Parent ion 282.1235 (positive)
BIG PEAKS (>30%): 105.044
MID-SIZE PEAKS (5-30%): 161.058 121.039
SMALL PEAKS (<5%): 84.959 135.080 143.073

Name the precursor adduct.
[M+H]+
Neutral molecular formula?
C16H15N3O2
Note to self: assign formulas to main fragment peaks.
161.058 C8H7N3O+
Putative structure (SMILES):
Cc1cc(C)cc(OCc2nc(-c3cccnc3)no2)c1
Instrument:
Orbitrap ID-X
Collision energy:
NCE 60
